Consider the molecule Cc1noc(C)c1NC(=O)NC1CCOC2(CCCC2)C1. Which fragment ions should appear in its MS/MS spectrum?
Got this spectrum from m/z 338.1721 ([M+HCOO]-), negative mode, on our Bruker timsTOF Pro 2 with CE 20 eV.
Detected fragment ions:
111.056 (6), 251.140 (70), 292.167 (100)
Collision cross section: 185.3
